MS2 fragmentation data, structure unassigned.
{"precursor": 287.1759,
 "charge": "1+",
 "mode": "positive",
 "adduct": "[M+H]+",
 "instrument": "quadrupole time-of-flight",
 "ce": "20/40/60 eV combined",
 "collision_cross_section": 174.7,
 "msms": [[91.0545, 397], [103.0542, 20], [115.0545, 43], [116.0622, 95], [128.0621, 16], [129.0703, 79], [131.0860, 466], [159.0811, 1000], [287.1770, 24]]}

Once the [M+H]+ adduct is accounted for, M = 287.1759 - 1.0073 = 286.1686 Da.
We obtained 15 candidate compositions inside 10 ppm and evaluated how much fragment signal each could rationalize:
C8H24FN6O2P +1.3 ppm, 75%
C17H22N2O2 +1.7 ppm, 100%
C10H19FN8O +7.1 ppm, 94%
C17H22N2O2 is favoured by the fragmentation data (+1.7 ppm; RDBE 8).
Formulas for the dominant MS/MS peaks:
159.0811 C11H11O+, loss of C6H12N2O
131.0860 C10H11+, loss of C7H12N2O2
129.0703 C10H9+, loss of C7H14N2O2
116.0622 C9H8+, loss of C8H15N2O2
115.0545 C9H7+, loss of C8H16N2O2
91.0545 C7H7+, loss of C10H16N2O2; benzyl/tropylium
Structural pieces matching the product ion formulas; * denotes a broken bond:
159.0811 *C(=O)c1cccc2c1CCCC2
131.0860 *c1cccc2c1CCCC2
129.0703 *c1cccc2c1CCCC2
Compound: CC1(CNC(=O)c2cccc3c2CCCC3)CCC(=O)N1; Formula: C17H22N2O2
